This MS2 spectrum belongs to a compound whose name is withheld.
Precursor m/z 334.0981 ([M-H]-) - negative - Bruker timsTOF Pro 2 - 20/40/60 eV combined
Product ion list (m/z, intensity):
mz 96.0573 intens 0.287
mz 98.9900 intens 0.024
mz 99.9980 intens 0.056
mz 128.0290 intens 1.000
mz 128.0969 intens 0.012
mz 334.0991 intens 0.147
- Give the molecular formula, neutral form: C14H17N5O3S
- Record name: 3-[(4-ethyl-4H-1,2,4-triazol-3-yl)sulfanyl]-N-(2-methyl-3-nitrophenyl)propanamide
- Which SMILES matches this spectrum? CCn1cnnc1SCCC(=O)Nc1cccc([N+](=O)[O-])c1C
